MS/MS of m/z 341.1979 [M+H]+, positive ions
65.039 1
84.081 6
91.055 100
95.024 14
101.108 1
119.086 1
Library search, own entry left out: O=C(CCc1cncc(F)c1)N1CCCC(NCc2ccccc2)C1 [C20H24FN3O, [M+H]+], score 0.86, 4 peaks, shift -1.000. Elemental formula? C19H24N4O2. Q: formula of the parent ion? C19H25N4O2+. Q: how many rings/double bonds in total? 10. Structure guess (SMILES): C(=O)(C(CC)c1ccccc1)N1CCC(NC(=O)c2cn[nH]c2)CC1. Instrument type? Bruker timsTOF Pro 2. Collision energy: 60 eV. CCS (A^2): 187.3.
